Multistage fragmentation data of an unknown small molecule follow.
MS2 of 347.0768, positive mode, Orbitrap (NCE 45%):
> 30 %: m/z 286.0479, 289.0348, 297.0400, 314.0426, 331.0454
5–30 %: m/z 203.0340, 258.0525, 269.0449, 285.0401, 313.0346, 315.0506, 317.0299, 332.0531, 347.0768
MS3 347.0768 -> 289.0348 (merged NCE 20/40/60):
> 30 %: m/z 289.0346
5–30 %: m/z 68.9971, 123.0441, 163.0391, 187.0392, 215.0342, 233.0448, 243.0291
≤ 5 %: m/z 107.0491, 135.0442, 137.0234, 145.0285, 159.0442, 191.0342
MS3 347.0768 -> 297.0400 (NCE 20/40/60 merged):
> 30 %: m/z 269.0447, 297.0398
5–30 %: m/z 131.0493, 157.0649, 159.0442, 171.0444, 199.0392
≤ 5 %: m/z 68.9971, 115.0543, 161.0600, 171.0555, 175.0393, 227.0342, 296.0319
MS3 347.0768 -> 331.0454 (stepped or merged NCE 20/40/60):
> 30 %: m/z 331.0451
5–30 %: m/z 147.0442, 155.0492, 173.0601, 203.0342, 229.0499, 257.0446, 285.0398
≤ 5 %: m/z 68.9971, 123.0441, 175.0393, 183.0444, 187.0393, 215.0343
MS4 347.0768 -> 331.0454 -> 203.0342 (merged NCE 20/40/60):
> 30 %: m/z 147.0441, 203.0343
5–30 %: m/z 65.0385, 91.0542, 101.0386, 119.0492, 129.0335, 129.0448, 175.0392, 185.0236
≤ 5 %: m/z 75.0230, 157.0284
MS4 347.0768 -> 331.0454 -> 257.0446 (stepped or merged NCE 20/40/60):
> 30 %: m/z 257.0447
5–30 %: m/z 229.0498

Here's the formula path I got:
C17H15O8+ -(C3H6O)-> C14H9O7+
C17H15O8+ -(CH6O2)-> C16H9O6+
C17H15O8+ -(CH4)-> C16H11O8+ -(C5H4O4)-> C11H7O4+
C17H15O8+ -(CH4)-> C16H11O8+ -(C2H2O3)-> C14H9O5+
1. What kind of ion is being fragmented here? [M+H]+
2. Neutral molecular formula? C17H14O8
3. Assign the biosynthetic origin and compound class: Shikimates and Phenylpropanoids; Flavonoids; Flavonols
4. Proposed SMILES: COc1c(O)cc2oc(-c3ccc(O)c(O)c3)c(OC)c(=O)c2c1O
5. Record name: Axillarin
6. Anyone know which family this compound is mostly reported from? Asteraceae
